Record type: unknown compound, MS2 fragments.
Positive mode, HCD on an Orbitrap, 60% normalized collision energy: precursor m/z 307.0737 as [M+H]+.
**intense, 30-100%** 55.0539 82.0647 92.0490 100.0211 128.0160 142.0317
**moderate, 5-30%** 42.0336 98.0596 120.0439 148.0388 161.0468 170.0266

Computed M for [M+H]+: 307.0737 - 1.0073 = 306.0664
Within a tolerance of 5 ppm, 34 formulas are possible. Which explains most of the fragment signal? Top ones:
C8H15N6O3PS +0.1 ppm, 100%
C9H15ClN6O2S -0.5 ppm, 100%
C14H14N2O4S -3.3 ppm, 100%
C12H13F3N2O2S +4.7 ppm, 100%
Tie-break: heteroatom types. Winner C14H14N2O4S (-3.3 ppm, RDBE 9); runner-up C8H15N6O3PS needs more element kinds.
Can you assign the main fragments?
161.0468 C9H7NO2+, loss of C5H8NO2S
148.0388 C8H6NO2+, loss of C6H9NO2S
142.0317 C6H8NOS+, loss of C8H7NO3
128.0160 C5H6NOS+, loss of C9H9NO3
120.0439 C7H6NO+, loss of C7H9NO3S
100.0211 C4H6NS+, loss of C10H9NO4
92.0490 C6H6N+, loss of C8H9NO4S
Assign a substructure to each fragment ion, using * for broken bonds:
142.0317 *CSc1nc(C)c(C)o1
128.0160 *Sc1nc(C)c(C)o1
Note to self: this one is Cc1nc(SCC(=O)Nc2ccc3c(c2)OCO3)oc1C, C14H14N2O4S.
